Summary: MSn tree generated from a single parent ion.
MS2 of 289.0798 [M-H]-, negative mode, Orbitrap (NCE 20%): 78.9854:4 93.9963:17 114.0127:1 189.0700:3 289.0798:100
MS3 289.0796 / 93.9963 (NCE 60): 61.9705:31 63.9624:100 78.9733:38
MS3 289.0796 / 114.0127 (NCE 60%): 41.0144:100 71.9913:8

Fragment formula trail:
C10H17N4O2S2-, minus C9H13N3S gives CH4NO2S-
C10H17N4O2S2-, minus C7H13NO2S gives C3H4N3S-
FORMULA: C10H18N4O2S2
SMILES: Cc1nsc(N2CCCCC2CNS(C)(=O)=O)n1
